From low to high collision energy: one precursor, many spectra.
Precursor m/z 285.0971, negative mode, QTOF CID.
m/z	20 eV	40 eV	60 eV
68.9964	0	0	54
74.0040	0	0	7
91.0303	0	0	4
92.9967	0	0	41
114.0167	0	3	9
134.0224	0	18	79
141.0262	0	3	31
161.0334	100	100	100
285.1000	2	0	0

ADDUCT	[M-H]-
FRAGMENTS	161.0334 C6H4F3N2-; 141.0262 C6H3F2N2-; 68.9964 CF3-
FORMULA	C12H13F3N4O
SMILES	CC(C)(C#N)CNC(=O)Nc1cc(C(F)(F)F)ccn1
